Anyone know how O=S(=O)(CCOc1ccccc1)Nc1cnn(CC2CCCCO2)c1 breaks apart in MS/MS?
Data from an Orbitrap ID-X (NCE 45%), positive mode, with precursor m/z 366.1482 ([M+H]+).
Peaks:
[43.0177,403]
[55.0539,57]
[69.0444,51]
[79.0538,187]
[81.0695,770]
[83.0474,1000]
[84.0554,82]
[85.0644,419]
[96.0553,786]
[97.0634,227]
[98.0721,46]
[98.0961,52]
[99.0801,223]
[110.0709,210]
[126.0911,193]
[153.1258,64]
[180.1132,309]
[181.1210,414]
[302.1880,42]
[366.1492,68]
